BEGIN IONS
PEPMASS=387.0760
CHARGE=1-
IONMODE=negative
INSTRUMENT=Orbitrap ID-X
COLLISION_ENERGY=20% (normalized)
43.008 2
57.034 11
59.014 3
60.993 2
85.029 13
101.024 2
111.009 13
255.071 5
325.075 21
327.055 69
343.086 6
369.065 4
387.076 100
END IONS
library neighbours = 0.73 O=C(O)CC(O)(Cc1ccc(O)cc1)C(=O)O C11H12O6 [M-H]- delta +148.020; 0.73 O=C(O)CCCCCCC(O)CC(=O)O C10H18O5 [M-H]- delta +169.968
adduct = [M-H]-
neutral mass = 388.0844
candidate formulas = C18H22Cl2O5 (-3.0 ppm), C10H21N4O8PS (+3.9 ppm), C12H20Cl2F2N6S (+4.5 ppm), C17H21FO5S2 (+4.7 ppm); 92 CHNOPSFCl formulas within 5 ppm
formula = C18H22Cl2O5
smiles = O=C(O)CC1(O)CC(CCCCCCc2ccc(Cl)cc2Cl)OC1=O
